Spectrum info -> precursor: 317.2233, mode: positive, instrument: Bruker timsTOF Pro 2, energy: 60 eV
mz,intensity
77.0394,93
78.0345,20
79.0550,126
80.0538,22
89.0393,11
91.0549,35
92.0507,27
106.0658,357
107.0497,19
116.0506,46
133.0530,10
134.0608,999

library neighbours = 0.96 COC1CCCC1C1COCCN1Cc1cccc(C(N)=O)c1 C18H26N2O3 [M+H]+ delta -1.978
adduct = [M+H]+
neutral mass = 316.2151
candidate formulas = C12H28N8S (+0.8 ppm), C18H33ClO2 (-2.8 ppm), C19H28N2O2 (+3.0 ppm); 13 CHNOPSFCl formulas within 10 ppm
formula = C19H28N2O2
smiles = CC1(O)CCCCC1C1CCCN1Cc1cccc(C(N)=O)c1
